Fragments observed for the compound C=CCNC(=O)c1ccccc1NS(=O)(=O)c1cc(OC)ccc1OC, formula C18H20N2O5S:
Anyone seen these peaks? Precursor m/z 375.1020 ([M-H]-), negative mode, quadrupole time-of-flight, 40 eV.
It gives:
m/z intensité attribution
108.021 41
121.030 6 C7H5O2-
123.010 7
123.057 43
138.032 9
145.039 12 C8H5N2O-
171.983 11
173.072 13 C10H9N2O-
175.087 17 C10H11N2O-
181.053 8
185.072 6
187.007 100 C7H7O4S-
196.064 8
198.055 39
237.104 12
240.054 20
263.082 8
281.093 72
345.054 52 C16H13N2O5S-
375.101 32 C18H19N2O5S-
